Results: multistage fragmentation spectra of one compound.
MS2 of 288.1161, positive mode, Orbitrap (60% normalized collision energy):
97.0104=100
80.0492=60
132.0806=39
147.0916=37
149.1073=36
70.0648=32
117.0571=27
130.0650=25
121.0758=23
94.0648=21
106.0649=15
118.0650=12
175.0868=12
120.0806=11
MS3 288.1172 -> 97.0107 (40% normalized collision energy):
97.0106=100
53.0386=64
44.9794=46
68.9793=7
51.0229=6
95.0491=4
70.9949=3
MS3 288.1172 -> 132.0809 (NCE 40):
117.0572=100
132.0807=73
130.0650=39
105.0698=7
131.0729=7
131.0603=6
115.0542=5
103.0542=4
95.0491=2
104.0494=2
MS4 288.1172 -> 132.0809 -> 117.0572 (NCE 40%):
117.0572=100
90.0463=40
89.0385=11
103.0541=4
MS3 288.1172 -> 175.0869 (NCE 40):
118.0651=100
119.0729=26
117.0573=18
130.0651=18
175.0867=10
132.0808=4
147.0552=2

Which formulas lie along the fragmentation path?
C15H18N3OS+ -(C10H13N3O)-> C5H5S+
C15H18N3OS+ -(C6H8N2OS)-> C9H10N+ -(CH3)-> C8H7N+
C15H18N3OS+ -(C5H7NS)-> C10H11N2O+
Which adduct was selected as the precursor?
[M+H]+
What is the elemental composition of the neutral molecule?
C15H17N3OS
Structure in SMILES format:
O=C(NCc1ccsc1)N1CCCC1c1cccnc1
